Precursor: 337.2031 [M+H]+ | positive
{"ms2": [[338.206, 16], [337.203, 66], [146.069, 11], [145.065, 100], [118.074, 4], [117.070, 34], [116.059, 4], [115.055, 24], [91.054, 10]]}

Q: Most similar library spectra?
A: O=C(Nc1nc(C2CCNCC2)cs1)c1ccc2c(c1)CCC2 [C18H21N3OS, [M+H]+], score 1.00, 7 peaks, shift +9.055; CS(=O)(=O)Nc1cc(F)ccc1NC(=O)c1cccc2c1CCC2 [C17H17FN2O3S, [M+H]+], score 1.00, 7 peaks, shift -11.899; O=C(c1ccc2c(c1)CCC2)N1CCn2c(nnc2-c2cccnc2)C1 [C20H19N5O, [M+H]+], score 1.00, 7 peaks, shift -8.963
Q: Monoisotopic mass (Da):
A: 336.1950
Q: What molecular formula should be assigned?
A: C20H24N4O
Q: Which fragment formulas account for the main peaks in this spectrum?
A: 145.065 C10H9O+; 117.070 C9H9+; 115.055 C9H7+
Q: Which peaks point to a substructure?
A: 91.054 = benzyl/tropylium
Q: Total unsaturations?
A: 11
Q: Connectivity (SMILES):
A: c1c(C(=O)N2CCCN(c3ccc(C)nn3)CC2)ccc2c1CCC2
Q: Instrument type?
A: Bruker timsTOF Pro 2
Q: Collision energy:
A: stepped 20/40/60 eV
Q: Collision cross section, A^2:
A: 180.9
